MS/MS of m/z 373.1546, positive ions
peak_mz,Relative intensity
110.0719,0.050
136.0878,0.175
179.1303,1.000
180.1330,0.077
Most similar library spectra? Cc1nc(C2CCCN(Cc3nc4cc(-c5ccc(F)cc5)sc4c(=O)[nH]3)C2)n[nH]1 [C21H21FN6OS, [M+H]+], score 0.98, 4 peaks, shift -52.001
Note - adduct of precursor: [M+H]+
So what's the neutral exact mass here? 372.1465
So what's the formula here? C18H21ClN6O
Main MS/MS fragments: 136.0878 C7H10N3+, 110.0719 C5H8N3+
Which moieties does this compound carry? tertiary amine, benzene ring, piperidine, aryl chloride
Putative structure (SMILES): Cc1nc(C2CCCN(CCc3nc(-c4ccc(Cl)cc4)no3)C2)n[nH]1
Title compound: 1-{2-[3-(4-chlorophenyl)-1,2,4-oxadiazol-5-yl]ethyl}-3-(5-methyl-1H-1,2,4-triazol-3-yl)piperidine
Instrument: Bruker timsTOF Pro 2
CE: 40 eV
Collision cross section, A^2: 184.3
